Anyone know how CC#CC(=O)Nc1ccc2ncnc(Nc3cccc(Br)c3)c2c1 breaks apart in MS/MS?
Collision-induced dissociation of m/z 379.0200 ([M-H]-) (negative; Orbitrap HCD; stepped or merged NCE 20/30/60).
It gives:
# > 30 %
78.9184 [Br-] / 313.0080 [C14H10BrN4-] / 338.9870 [C15H8BrN4O-] / 379.0183 [C18H12BrN4O-]
# 5–30 %
65.0028 [C4HO-]
# ≤ 5 %
233.0821 [C14H9N4-] / 259.0609 [C15H7N4O-] / 337.0064 [C16H10BrN4-]
